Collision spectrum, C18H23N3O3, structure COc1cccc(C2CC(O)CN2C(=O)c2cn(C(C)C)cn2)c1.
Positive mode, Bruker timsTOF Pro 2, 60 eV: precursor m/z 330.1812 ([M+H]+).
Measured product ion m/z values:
95.0244 100 C4H3N2O+
127.0553 3 C10H7+
137.0720 15 C7H9N2O+
144.0578 6
CCS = 177.8
